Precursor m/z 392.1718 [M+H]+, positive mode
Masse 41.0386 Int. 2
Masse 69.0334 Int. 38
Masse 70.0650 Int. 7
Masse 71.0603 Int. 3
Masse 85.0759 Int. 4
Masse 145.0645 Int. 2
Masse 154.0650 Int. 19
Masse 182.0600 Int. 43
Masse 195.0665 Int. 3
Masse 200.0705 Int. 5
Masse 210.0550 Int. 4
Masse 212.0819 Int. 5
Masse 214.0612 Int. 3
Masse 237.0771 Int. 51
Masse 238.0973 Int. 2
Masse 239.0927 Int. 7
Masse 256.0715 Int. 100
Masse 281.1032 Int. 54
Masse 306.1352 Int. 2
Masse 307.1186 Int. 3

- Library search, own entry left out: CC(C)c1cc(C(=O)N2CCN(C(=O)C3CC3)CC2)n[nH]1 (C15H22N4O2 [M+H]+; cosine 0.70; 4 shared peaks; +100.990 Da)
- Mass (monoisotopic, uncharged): 391.1644
- Formulas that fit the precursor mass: C21H21N5O3 (+0.2 ppm), C14H31Cl2N3O5 (+1.1 ppm), C21H29NO2S2 (+1.4 ppm), C14H27F2NO9 (-2.2 ppm), C11H27FN5O7P (+3.4 ppm); 49 CHNOPSFCl formulas within 5 ppm
- Proposed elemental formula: C21H21N5O3
- What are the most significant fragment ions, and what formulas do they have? 281.1032 C15H13N4O2+; 239.0927 C13H11N4O+; 237.0771 C13H9N4O+; 214.0612 C11H8N3O2+; 212.0819 C12H10N3O+; 85.0759 C4H9N2+; 70.0650 C4H8N+; 69.0334 C4H5O+
- Putative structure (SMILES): O=C(c1cc2nc(-c3ccccc3)cc(=O)n2[nH]1)N1CCN(C(=O)C2CC2)CC1
- Which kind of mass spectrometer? Orbitrap ID-X
- Which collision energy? 60% (normalized)
